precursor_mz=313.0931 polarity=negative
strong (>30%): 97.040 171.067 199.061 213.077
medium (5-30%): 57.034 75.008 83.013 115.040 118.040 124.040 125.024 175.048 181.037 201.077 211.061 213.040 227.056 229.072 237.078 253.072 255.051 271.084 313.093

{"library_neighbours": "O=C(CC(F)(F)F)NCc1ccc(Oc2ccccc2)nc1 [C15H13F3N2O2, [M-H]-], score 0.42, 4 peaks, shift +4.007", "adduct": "[M-H]-", "formula": "C15H14N4O4", "precursor_ion": "C15H13N4O4-", "groups": "amide, pyridine", "smiles": "Cc1cc(=O)c(OCC(=O)NCc2nnc3ccccn23)co1", "instrument": "Orbitrap ID-X", "collision_energy": "30% (normalized)"}
